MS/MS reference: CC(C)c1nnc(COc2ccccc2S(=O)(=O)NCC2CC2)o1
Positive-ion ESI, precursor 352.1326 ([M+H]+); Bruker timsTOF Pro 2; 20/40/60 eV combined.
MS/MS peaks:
- 83.0739	3
- 124.0639	3 C6H8N2O+
- 125.0718	4 C6H9N2O+
- 126.0795	5 C6H10N2O+
- 137.0720	12
- 151.0876	2
- 152.0954	18
- 165.1033	18
- 179.1188	5
- 180.1266	28
- 272.1522	4
- 281.0600	84 C12H13N2O4S+
- 298.0867	11 C12H16N3O4S+
- 352.1331	100 C16H22N3O4S+
CCS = 183.1
